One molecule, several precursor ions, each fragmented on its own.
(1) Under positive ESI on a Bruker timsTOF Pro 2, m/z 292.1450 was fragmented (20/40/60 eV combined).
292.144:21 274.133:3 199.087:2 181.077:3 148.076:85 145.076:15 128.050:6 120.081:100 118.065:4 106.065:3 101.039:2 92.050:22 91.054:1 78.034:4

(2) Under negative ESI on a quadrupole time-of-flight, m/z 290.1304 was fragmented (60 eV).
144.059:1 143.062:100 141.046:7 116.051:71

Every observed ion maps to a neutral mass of 291.1377 from 292.1450 as [M+H]+; 291.1377 from 290.1304 as [M-H]-.
Write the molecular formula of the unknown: C18H17N3O. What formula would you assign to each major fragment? from the [M-H]- precursor, 143.062 C9H7N2-, 141.046 C9H5N2-. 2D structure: O=C(CCCc1ccccn1)Nc1cnc2ccccc2c1.
